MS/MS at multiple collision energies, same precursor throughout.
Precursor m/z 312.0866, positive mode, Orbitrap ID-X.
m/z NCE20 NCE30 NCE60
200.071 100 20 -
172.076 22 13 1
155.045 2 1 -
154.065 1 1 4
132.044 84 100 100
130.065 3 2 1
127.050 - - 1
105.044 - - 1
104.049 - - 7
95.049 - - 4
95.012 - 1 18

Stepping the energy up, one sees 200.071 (C12H10NO2+) lose its lead to 132.044 (C8H6NO+).
adduct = [M+H]+
fragments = 200.071 C12H10NO2+, 172.076 C11H10NO+, 132.044 C8H6NO+, 95.012 C5H3O2+
formula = C17H13NO5
smiles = c1ccc(COC(=O)c2ccco2)c(NC(=O)c2ccco2)c1
name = 2-(2-furoylamino)benzyl 2-furoate
